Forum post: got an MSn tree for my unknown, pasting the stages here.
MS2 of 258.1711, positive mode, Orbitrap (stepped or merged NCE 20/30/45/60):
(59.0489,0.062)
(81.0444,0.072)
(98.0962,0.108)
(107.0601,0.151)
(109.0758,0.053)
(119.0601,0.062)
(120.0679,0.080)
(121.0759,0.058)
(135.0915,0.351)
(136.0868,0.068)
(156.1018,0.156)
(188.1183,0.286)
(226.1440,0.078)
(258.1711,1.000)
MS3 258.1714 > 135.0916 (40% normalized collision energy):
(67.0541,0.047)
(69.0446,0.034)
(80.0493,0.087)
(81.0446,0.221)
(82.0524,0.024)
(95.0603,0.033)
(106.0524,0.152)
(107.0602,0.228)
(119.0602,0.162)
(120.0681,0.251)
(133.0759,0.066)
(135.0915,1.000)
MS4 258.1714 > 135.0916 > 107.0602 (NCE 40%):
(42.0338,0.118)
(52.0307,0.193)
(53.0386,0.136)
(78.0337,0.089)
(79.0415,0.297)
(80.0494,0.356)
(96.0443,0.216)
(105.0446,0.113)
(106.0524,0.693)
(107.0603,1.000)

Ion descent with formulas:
C14H20N5+ -(C6H9N3)-> C8H11N2+ -(C2H4)-> C6H7N2+
What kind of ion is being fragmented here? [M+H]+
Which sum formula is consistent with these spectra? C14H19N5
Putative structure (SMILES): Cc1cnc(C)c(N2CCC(c3ncc[nH]3)CC2)n1
